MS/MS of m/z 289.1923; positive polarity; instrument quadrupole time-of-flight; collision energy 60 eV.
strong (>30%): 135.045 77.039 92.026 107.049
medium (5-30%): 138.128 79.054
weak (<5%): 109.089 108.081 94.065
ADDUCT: [M+H]+
FORMULA: C17H24N2O2
SMILES: COc1ccc(C(=O)NCC2CCN(C3CC3)CC2)cc1
